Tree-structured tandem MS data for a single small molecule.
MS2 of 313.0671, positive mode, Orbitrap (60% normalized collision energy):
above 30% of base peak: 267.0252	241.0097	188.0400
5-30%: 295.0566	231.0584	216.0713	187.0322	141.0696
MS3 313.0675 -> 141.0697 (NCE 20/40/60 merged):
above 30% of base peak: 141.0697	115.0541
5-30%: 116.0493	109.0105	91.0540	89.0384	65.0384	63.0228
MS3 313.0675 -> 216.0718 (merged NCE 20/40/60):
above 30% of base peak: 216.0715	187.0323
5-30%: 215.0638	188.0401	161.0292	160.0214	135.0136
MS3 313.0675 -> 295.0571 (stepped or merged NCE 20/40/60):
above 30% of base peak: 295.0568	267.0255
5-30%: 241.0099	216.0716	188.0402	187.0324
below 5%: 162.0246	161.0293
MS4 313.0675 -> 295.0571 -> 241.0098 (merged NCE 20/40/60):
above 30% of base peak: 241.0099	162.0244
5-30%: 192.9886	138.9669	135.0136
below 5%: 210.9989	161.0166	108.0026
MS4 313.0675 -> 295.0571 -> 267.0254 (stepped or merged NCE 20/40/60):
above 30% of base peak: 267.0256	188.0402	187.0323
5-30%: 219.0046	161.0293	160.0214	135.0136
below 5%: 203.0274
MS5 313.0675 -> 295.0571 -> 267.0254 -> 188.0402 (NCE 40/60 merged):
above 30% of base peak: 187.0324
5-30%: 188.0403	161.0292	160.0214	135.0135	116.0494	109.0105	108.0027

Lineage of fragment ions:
C13H17N2O3S2+ -(CH5O3S)-> C12H12N2S+
C13H17N2O3S2+ -(H2O)-> C13H15N2O2S2+ -(C4H6)-> C9H9N2O2S2+
C13H17N2O3S2+ -(H2O)-> C13H15N2O2S2+ -(C2H4)-> C11H11N2O2S2+ -(CH3O2S)-> C10H8N2S+
In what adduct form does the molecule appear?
[M+H]+
MolecularFormula:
C13H16N2O3S2
Translate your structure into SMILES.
C1(O)CCCN(c2nc3c(S(C)(=O)=O)cccc3s2)C1
Compound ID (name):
1-(4-methanesulfonyl-1,3-benzothiazol-2-yl)piperidin-3-ol
